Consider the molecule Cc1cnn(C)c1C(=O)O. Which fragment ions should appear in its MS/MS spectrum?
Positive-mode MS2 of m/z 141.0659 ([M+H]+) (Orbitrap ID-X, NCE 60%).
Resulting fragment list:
41.0258(190) / 41.0384(85) / 42.0336(1000) / 53.0383(81) / 54.0335(342) / 55.0414(127) / 56.0492(726) / 68.0491(73) / 70.0647(70) / 81.0443(147) = C4H5N2+ / 82.0521(129) = C4H6N2+ / 95.0236(61) = C4H3N2O+ / 95.0600(128) = C5H7N2+ / 97.0756(143) = C5H9N2+ / 123.0549(71) = C6H7N2O+
